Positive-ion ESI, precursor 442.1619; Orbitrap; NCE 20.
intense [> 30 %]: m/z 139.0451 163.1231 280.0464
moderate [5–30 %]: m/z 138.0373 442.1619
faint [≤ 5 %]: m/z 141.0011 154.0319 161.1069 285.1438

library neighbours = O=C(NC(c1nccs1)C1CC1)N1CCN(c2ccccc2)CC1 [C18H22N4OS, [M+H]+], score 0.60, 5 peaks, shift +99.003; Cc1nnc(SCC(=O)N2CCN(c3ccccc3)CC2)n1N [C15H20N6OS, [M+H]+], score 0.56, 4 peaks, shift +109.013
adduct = [M+H]+
formula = C23H27N3O2S2
smiles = CC(NS(=O)(=O)c1ccccc1)C(c1cccs1)N1CCN(c2ccccc2)CC1
